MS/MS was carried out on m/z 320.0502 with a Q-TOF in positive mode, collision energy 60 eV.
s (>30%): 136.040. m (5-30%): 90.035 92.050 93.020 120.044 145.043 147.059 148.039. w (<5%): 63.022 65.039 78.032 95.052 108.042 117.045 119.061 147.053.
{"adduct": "[M+H]+", "neutral_mass": "319.0438", "formula": "C11H11F2N3O4S", "precursor_ion": "C11H12F2N3O4S+", "fragments": "147.053 C8H7N2O+; 117.045 C7H5N2+", "groups": "ester; methoxy; sulfonamide; pyridine; imidazole", "smiles": "COC(=O)c1ccc2c(S(=O)(=O)NCC(F)F)ncn2c1"}
